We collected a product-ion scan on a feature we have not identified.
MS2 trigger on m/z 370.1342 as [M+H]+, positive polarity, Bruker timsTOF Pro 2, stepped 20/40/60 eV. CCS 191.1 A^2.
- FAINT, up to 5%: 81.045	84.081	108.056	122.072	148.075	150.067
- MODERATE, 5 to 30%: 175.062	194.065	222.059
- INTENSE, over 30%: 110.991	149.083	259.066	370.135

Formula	C18H19N5O2S
Smiles	Cc1nc2ccc(NC(=O)C3CCCCN3C(=O)c3cccs3)cn2n1
